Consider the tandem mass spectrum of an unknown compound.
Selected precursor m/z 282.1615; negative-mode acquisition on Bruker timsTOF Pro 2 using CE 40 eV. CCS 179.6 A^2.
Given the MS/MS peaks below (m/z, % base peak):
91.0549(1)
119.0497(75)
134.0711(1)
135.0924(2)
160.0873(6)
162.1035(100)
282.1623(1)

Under [M-H]-, neutral M equals 282.1615 + 1.0073 = 283.1688 Da.
Mass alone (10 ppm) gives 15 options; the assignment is C17H21N3O, error +1.1 ppm, RDBE 9.
So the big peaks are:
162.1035 C9H12N3-, loss of C8H8O
160.0873 C9H10N3-, loss of C8H10O
119.0497 C8H7O-, loss of C9H13N3
The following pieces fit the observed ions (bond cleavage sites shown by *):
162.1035 *Nc1ncnc2c1CCCCC2
160.0873 *Nc1ncnc2c1CCCCC2
119.0497 *C(C)c1cccc(O)c1
The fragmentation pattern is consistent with CC(Nc1ncnc2c1CCCCC2)c1cccc(O)c1, formula C17H21N3O.
